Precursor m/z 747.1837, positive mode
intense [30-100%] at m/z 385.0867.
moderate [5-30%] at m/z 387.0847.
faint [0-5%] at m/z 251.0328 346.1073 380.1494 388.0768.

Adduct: [2M+Na]+
Formula: C14H22N2O5S2
Rdbe: 5
Instrument: Bruker timsTOF Pro 2
Collision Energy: 20/40/60 eV combined
Ccs: 266.2
